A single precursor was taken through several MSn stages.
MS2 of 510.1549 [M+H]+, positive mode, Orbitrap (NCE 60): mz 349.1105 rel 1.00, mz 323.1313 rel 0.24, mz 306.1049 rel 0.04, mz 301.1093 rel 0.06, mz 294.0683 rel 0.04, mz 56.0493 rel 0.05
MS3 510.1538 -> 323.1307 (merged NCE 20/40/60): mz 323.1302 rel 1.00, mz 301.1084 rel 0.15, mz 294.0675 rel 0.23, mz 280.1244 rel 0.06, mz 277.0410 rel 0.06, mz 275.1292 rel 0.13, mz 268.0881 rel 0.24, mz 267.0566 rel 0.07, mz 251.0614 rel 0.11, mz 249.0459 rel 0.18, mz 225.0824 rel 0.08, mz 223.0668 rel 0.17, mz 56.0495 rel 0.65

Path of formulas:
C26H20F4N5O2+ -(C8H4F3NO)-> C18H16FN4O+
{"formula": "C26H19F4N5O2", "smiles": "Cc1cnc(-c2ccc(-c3ccc(NC(=O)Nc4cccc(C(F)(F)F)c4)cc3F)c3c2C(=O)NC3)[nH]1"}
